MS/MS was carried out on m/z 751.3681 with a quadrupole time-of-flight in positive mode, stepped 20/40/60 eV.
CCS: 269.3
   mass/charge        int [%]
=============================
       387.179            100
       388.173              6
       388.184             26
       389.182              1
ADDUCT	[2M+Na]+
FORMULA	C21H24N4O2
FRAGMENTS	387.179 C21H24N4NaO2+
